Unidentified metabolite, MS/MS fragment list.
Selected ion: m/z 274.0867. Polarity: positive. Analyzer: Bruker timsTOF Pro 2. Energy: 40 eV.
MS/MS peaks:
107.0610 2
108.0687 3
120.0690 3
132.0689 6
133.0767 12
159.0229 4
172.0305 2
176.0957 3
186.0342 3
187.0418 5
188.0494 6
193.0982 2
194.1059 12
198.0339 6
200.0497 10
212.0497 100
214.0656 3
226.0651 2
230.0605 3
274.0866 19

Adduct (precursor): [M+H]+. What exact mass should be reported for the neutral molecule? 273.0783. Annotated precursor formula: C10H16N3O4S+. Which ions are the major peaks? 212.0497 C8H10N3O2S+; 200.0497 C7H10N3O2S+; 194.1059 C10H14N2O2+; 188.0494 C6H10N3O2S+; 133.0767 C8H9N2+. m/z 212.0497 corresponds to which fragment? C8H10N3O2S+. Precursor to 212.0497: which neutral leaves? C2H6O2. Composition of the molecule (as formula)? C10H15N3O4S. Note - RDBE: 5. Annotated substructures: alcohol; sulfonamide; pyridine. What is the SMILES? CN(c1ccc(S(N)(=O)=O)cn1)C1COCC1O.
